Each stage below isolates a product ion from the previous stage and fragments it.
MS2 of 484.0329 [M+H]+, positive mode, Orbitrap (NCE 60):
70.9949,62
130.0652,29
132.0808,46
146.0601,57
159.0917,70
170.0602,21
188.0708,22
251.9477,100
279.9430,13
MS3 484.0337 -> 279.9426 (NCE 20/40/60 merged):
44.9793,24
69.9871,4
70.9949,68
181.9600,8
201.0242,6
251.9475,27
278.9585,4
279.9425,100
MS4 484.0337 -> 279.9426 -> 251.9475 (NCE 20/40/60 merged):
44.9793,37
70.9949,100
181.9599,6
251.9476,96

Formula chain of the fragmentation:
C22H19BrN3O3S+ -(C11H12N2O2)-> C11H7BrNOS+ -(CO)-> C10H7BrNS+
Give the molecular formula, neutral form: C22H18BrN3O3S
Structure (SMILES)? C(=O)(Cc1csc(-c2cccc(Br)c2)n1)NC(Cc1c[nH]c2ccccc12)C(=O)O
